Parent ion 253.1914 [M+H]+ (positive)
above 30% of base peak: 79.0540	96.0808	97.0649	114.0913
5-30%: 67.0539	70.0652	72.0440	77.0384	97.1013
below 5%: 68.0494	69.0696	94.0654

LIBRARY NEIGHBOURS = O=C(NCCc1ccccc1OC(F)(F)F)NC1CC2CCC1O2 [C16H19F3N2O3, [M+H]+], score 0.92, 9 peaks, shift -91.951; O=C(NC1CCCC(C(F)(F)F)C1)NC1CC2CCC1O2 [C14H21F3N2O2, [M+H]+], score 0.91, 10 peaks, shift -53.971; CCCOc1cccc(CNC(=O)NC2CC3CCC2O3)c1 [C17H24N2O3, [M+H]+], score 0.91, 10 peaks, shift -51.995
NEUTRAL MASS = 252.1838
FORMULA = C14H24N2O2
FRAGMENTS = 114.0913 C6H12NO+; 97.0649 C6H9O+; 96.0808 C6H10N+; 79.0540 C6H7+; 77.0384 C6H5+
SMILES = O=C(NC1CCCCCC1)NC1CC2CCC1O2
INSTRUMENT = Bruker timsTOF Pro 2
COLLISION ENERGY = 40 eV
CCS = 162.9
